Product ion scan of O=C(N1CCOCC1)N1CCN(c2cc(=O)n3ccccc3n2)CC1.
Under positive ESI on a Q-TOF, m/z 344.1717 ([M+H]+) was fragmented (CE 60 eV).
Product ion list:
70.029: 0.68 (C3H4NO+)
70.065: 0.03 (C4H8N+)
71.061: 0.03 (C3H7N2+)
78.034: 1.00 (C5H4N+)
113.071: 0.14 (C5H9N2O+)
114.055: 0.21 (C5H8NO2+)
117.044: 0.03 (C7H5N2+)
121.040: 0.06 (C6H5N2O+)
145.040: 0.46 (C8H5N2O+)
172.087: 0.03 (C10H10N3+)
CCS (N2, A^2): 176.4
